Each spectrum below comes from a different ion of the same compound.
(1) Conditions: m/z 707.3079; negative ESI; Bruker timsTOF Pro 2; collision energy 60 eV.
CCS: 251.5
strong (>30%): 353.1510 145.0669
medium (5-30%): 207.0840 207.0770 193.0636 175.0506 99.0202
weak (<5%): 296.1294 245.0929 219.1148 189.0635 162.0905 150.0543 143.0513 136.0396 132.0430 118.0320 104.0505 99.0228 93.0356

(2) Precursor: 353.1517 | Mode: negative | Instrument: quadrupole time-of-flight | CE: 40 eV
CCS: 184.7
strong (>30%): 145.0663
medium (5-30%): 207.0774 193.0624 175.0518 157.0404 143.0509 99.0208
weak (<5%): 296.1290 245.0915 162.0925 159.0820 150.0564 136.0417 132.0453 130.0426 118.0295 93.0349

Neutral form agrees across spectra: 354.1576 from 707.3079 as [2M-H]-, 354.1590 from 353.1517 as [M-H]-.
1. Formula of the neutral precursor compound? C20H22N2O4
2. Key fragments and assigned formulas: from the [2M-H]- precursor, 353.1510 C20H21N2O4-; 207.0770 C10H11N2O3-; 193.0636 C9H9N2O3-; 175.0506 C9H7N2O2-; 145.0669 C10H9O-
3. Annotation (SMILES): COc1ccccc1C(=O)NCC(=O)NC1CCCc2c(O)cccc21
